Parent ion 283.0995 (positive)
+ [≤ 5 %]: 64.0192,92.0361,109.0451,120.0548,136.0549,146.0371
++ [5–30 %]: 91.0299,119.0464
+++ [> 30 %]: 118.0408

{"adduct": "[M+H]+", "candidate_formulas": "C9H16ClF5N2 (0.0 ppm), C7H13ClF2N8 (+0.9 ppm), C15H11FN4O (+1.9 ppm), C10H11F5N4 (+6.5 ppm); 31 CHNOPSFCl formulas within 10 ppm", "formula": "C15H11FN4O", "precursor_ion": "C15H12FN4O+", "fragments": "136.0549 C8H7FN+", "smiles": "O=C(c1ccnc2nc[nH]c12)N1CCc2ccc(F)cc21", "instrument": "Bruker timsTOF Pro 2", "collision_energy": "60 eV", "ccs": "164.5"}
